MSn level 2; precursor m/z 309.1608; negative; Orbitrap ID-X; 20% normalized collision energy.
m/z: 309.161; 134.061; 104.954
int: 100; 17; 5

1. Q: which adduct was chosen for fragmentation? [M-H]-
2. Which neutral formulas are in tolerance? C19H22N2O2 (-0.2 ppm), C10H24FN6O2P (-0.5 ppm), C14H25F3N2S (-3.2 ppm); 13 CHNOPSFCl formulas within 5 ppm
3. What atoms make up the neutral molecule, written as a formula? C19H22N2O2
4. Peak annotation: 134.061 C8H8NO-
5. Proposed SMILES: c1ccc(C)cc1C(=O)NCC(C)NC(=O)c1cccc(C)c1
